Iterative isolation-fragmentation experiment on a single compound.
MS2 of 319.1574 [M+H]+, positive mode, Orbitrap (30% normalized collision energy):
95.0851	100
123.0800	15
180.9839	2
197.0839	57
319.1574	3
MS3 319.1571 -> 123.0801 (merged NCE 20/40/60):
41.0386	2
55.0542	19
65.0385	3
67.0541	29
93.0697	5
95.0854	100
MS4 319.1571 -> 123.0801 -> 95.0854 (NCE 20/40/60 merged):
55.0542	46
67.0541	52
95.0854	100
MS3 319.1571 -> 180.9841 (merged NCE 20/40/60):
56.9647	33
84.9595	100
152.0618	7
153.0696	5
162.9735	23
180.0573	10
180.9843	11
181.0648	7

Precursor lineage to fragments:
C18H24ClN2O+ -(C10H13ClN2)-> C8H11O+ -(CO)-> C7H11+
{"formula": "C18H23ClN2O", "smiles": "O=C(C1CC2CCC1C2)N1CCN(c2cccc(Cl)c2)CC1"}
